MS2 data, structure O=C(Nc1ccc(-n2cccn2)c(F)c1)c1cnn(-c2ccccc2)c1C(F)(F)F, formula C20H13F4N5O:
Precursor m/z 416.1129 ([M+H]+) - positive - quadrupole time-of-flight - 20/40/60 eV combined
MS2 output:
s [>30%]: 416.114 [C20H14F4N5O+] 239.043 [C11H6F3N2O+] | m [5-30%]: 396.106 [C20H13F3N5O+] 376.101 [C20H12F2N5O+] 356.095 [C20H11FN5O+] 219.037 [C11H5F2N2O+] 191.042 | w [<5%]: 211.048 184.037 179.063 169.040 [C10H5N2O+] 161.052 134.041
CCS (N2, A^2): 199.9
